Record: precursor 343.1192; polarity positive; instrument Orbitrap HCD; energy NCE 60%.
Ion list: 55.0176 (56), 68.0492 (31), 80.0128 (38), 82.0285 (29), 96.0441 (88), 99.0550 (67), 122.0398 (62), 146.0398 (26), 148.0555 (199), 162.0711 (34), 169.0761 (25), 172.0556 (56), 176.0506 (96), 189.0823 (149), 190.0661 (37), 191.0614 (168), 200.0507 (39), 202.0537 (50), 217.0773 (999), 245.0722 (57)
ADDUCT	[M+H]+
NEUTRAL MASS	342.1128
PRECURSOR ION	C17H16FN4O3+
FRAGMENTS	217.0773 C12H10FN2O+, 191.0614 C10H8FN2O+, 189.0823 C11H10FN2+
FORMULA	C17H15FN4O3
RDBE	12
GROUPS	amide, benzene ring, aryl fluoride
SMILES	Cc1cc(NC(=O)C(C)n2nc(-c3ccc(F)cc3)ccc2=O)on1
